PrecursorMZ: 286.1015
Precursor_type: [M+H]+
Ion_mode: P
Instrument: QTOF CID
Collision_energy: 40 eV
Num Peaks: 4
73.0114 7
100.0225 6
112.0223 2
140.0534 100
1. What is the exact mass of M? 285.0936
2. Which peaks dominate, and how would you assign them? 140.0534 C7H10NS+, 100.0225 C4H6NS+
3. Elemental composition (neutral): C15H15N3OS
4. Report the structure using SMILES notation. Cc1cnc(C(C)(C)NC(=O)c2cccc(C#N)c2)s1
